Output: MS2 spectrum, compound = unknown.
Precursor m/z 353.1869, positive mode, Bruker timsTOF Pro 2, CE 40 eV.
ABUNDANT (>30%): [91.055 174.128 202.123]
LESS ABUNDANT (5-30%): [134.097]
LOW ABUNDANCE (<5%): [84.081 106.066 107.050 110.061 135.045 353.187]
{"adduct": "[M+H]+", "formula": "C21H24N2O3", "groups": "carboxylic acid, amide, tertiary amine, benzene ring, piperidine", "smiles": "O=C(NC(C(=O)O)c1ccccc1)C1CCCN(Cc2ccccc2)C1"}
